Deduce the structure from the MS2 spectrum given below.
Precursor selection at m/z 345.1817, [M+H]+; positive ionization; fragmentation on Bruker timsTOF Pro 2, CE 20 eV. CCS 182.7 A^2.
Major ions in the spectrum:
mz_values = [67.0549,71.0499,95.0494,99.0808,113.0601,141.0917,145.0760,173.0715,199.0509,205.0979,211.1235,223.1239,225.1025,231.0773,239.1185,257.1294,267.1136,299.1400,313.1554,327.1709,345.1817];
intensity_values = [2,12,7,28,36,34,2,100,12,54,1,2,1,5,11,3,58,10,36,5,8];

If [M+H]+ is correct, the neutral compound is 345.1817 - 1.0073 = 344.1744 Da.
52 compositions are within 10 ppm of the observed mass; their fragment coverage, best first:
C19H24N2O4 +2.4 ppm, 82%
C9H22F2N8O4 +3.5 ppm, 81%
C10H26FN6O4P +2.0 ppm, 71%
C13H25N6O3P +5.4 ppm, 68%
C12H24N8O2S +0.4 ppm, 65%
The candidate C19H24N2O4 wins on explained fragment intensity; error +2.4 ppm, RDBE 9.
Fragment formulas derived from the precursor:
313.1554 C18H21N2O3+, loss of methanol (CH4O)
267.1136 C16H15N2O2+, loss of C3H10O2
205.0979 C11H13N2O2+, loss of C8H12O2
173.0715 C10H9N2O+, loss of C9H16O3
141.0917 C8H13O2+, loss of C11H12N2O2
113.0601 C6H9O2+, loss of C13H16N2O2
99.0808 C6H11O+, loss of C13H14N2O3
Structure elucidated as CCOC1CC(CC(=O)Nc2c(C(=O)OC)n(C)c3ccccc23)C1; its formula is C19H24N2O4.
